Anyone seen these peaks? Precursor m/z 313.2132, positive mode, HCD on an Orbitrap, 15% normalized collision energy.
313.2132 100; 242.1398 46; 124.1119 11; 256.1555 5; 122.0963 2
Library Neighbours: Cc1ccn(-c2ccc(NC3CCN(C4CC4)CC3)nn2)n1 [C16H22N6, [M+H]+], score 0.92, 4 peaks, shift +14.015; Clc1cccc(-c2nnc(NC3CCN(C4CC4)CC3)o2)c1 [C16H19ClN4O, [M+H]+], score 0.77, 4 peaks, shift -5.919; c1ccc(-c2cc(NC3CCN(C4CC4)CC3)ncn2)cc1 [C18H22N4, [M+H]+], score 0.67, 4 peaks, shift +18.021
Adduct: [M+H]+
Formula: C17H24N6
Precursor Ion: C17H25N6+
Smiles: Cc1cc(C)n(-c2ccc(NC3CCN(C4CC4)CC3)nn2)n1
